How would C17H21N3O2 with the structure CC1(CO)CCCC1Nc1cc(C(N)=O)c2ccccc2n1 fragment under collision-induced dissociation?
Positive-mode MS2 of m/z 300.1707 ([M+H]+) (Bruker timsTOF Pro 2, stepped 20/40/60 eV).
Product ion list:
MAJOR, above 30% of base peak: [188.0824 [C10H10N3O+] 300.1716 [C17H22N3O2+]]
MODERATE, 5-30%: [67.0544 [C5H7+] 95.0857 [C7H11+] 116.0497 128.0498 [C9H6N+] 143.0606 [C9H7N2+] 145.0763 [C9H9N2+] 171.0558 [C10H7N2O+]]
MINOR, below 5%: [93.0700 [C7H9+] 282.1606 [C17H20N3O+]]
Ion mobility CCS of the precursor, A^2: 173.2
